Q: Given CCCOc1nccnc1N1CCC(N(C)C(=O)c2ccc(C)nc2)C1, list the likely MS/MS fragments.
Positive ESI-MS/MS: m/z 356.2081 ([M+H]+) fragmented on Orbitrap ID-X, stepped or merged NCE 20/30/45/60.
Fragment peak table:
[mz[92.0493]=0.18 C6H6N+; mz[110.0599]=0.21 C6H8NO+; mz[120.0443]=0.82 C7H6NO+; mz[124.0504]=0.10 C5H6N3O+; mz[164.0819]=0.39 C8H10N3O+; mz[206.1289]=0.12 C11H16N3O+; mz[314.1613]=0.12 C16H20N5O2+; mz[356.2076]=1.00 C19H26N5O2+]
